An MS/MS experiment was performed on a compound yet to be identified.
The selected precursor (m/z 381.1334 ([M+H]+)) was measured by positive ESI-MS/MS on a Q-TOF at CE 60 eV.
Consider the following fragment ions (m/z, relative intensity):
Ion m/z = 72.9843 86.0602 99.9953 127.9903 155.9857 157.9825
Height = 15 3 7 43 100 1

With [M+H]+ as the ion type, we get M = 381.1334 - 1.0073 = 380.1261.
formula_candidates=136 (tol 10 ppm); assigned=C17H21ClN4O4; error=+2.6 ppm; rdbe=9
Top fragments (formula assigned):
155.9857 C6H3ClNO2+, loss of C11H19N3O2
127.9903 C5H3ClNO+, loss of C12H19N3O3
99.9953 C4H3ClN+, loss of C13H19N3O4
86.0602 C4H8NO+, loss of C13H14ClN3O3
Solution: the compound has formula C17H21ClN4O4 and SMILES Cc1nnc(C2CC(O)CN2C(=O)c2cnc(OCC(C)C)c(Cl)c2)o1.
Why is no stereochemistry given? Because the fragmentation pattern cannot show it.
